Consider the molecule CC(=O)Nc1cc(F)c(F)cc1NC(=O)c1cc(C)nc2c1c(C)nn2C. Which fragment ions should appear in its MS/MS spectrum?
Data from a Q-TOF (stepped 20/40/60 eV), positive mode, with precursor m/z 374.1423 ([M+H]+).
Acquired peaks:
374.1435 40 C18H18F2N5O2+
332.1328 20 C16H16F2N5O+
314.1226 3 C16H14F2N5+
206.0934 14
188.0828 100
178.0983 3
160.0878 80
146.0721 7
145.0641 2
134.0730 2
133.0771 4
120.0587 3
119.0618 5
118.0636 6
92.0507 4
CCS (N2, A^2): 189.8
